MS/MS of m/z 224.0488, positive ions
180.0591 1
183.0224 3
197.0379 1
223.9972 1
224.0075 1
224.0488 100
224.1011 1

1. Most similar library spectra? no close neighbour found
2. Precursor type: [M+H]+
3. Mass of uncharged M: 223.0415
4. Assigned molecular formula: C9H9N3O2S
5. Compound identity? 4-methyl-2-(1-methyl-1H-pyrazol-4-yl)-1,3-thiazole-5-carboxylic acid
6. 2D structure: O=C(O)c1sc(-c2cnn(C)c2)nc1C
7. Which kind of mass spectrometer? Orbitrap ID-X
8. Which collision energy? 20% (normalized)
